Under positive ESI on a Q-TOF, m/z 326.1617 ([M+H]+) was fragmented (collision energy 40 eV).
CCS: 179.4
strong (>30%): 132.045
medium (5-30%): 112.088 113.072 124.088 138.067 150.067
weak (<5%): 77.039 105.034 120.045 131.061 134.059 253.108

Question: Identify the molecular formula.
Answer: C17H19N5O2
Question: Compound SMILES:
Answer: C#CCNC(=O)c1ccccc1NCC(=O)Nc1cc(C)nn1C
